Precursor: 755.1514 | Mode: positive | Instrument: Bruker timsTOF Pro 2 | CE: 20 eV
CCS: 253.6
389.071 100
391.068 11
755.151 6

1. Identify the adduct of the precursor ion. [2M+Na]+
2. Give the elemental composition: C17H19ClN2O3S
